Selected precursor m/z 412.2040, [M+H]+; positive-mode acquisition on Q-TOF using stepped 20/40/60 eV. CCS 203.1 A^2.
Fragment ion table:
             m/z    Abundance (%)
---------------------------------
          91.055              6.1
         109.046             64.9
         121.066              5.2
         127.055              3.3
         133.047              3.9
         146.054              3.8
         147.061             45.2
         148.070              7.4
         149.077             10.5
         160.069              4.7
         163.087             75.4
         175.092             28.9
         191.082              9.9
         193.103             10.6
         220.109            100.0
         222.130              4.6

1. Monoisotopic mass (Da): 411.1958
2. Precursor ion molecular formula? C23H27FN3O3+
3. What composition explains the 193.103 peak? C12H14FO+
4. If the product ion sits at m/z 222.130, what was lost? C10H10N2O2
5. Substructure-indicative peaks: 109.046 = fluorobenzyl
6. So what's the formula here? C23H26FN3O3
7. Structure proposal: COc1cc(-c2noc(CNC3(Cc4ccc(F)cc4)CCOCC3)n2)ccc1C
